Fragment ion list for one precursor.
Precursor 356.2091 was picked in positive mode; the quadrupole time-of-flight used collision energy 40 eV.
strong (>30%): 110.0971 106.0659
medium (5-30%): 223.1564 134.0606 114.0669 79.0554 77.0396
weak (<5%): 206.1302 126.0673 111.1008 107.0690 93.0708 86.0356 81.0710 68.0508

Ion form [M+H]+; neutral M computed as 356.2091 - 1.0073 = 355.2018.
The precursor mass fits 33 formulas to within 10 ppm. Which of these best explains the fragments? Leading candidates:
C16H26FN5O3 -0.4 ppm, 98%
C17H30N3O3P -1.8 ppm, 98%
C19H25N5O2 +2.8 ppm, 98%
C18H29NO6 +6.6 ppm, 98%
C19H25N5O2 and C18H29NO6 tie on the fragments. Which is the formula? C19H25N5O2 (+2.8 ppm, RDBE 10).
Consistent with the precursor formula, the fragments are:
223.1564 C11H19N4O+, loss of C8H7NO
114.0669 C4H8N3O+, loss of C15H18N2O
110.0971 C7H12N+, loss of C12H14N4O2
106.0659 C7H8N+, loss of C12H18N4O2
79.0554 C6H7+, loss of C13H19N5O2
Rough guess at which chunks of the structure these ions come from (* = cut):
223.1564 *N1CCC(C2CC2)C1c1n[nH]c(=O)n1CC
114.0669 *c1n[nH]c(=O)n1CC
110.0971 *C1C(C2CC2)CCN1*
106.0659 *c1[nH]ccc1C1CC1
The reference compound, CCn1c(C2C(C3CC3)CCN2C(=O)c2[nH]ccc2C2CC2)n[nH]c1=O, has the formula C19H25N5O2.
